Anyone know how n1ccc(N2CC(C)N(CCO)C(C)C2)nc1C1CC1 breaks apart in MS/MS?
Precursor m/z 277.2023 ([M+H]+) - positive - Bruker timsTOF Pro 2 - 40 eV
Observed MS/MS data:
109.0763  14, 114.0917  21, 121.0765  61, 148.0875  34, 149.0954  14, 149.1079  36, 162.1029  16, 176.1188  100, 190.1343  14, 193.1338  20, 207.1366  15, 277.2025  70
CCS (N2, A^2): 168.4
